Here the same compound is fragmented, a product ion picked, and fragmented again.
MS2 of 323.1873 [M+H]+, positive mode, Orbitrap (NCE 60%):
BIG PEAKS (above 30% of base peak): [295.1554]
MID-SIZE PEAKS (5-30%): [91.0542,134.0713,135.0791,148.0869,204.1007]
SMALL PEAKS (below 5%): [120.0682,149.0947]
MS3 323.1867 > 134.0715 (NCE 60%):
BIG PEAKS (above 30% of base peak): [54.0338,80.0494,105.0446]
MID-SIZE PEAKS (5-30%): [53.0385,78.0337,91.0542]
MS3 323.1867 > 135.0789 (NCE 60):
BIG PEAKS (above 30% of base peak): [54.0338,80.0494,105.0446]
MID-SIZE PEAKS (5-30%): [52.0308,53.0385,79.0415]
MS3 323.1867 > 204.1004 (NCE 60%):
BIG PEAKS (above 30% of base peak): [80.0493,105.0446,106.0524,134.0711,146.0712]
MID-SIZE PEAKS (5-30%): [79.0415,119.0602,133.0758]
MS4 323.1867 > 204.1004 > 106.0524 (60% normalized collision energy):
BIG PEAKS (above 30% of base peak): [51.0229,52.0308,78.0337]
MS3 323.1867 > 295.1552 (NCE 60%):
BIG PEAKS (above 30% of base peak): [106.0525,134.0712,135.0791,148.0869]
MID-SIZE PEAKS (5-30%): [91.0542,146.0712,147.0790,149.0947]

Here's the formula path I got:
C19H23N4O+ -(C12H15NO)-> C7H8N3+
C19H23N4O+ -(C12H14NO)-> C7H9N3+
C19H23N4O+ -(C9H11)-> C10H12N4O+ -(C4H6N2O)-> C6H6N2+
C19H23N4O+ -(C2H4)-> C17H19N4O+
1. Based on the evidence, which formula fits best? C19H22N4O
2. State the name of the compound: 1-Benzyl-4-(6-cyclobutylpyrimidin-4-yl)piperazin-2-one
3. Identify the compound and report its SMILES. c1cccc(CN2CCN(c3cc(C4CCC4)ncn3)CC2=O)c1
